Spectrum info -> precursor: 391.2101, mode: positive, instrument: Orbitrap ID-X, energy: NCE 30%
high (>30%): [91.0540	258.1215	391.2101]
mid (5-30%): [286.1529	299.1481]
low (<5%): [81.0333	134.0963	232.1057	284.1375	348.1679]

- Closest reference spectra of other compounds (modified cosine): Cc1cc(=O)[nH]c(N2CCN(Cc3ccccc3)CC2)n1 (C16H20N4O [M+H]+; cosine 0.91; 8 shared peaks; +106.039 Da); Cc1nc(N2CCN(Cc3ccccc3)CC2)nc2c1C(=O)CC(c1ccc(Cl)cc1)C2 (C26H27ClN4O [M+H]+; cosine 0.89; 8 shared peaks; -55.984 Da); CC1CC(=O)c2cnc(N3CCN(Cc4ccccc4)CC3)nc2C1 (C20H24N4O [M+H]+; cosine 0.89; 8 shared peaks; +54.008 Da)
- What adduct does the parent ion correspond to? [M+H]+
- Which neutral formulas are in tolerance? C21H25F3N4 (-0.8 ppm), C16H31N4O5P (-1.0 ppm), C14H32ClFN4O5 (-4.4 ppm); 37 CHNOPSFCl formulas within 5 ppm
- Formula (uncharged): C21H25F3N4
- In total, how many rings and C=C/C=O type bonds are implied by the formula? 10
- What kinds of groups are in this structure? tertiary amine; benzene ring; piperazine; pyrimidine; trifluoromethyl
- Propose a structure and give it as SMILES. FC(F)(F)c1nc(N2CCN(Cc3ccccc3)CC2)nc2c1CCCCC2
